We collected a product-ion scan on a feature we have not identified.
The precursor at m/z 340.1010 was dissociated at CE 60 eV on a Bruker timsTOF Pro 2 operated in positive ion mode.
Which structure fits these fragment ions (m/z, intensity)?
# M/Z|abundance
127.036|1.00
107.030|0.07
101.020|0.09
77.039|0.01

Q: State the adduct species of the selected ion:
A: [M+H]+
Q: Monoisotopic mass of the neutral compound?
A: 339.0932
Q: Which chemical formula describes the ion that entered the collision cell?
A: C17H12F2N5O+
Q: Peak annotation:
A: 127.036 C7H5F2+; 107.030 C7H4F+
Q: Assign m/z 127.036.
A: C7H5F2+
Q: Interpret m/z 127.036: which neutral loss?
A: C10H7N5O
Q: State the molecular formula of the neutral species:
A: C17H11F2N5O
Q: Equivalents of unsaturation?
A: 14
Q: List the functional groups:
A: benzene ring, pyrazole, aryl fluoride
Q: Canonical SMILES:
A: c12nnn(Cc3ccc(F)cc3F)c(=O)c1cnn2-c1ccccc1
Q: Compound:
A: 3-[(2,4-difluorophenyl)methyl]-7-phenyl-3H,4H,7H-pyrazolo[3,4-d][1,2,3]triazin-4-one
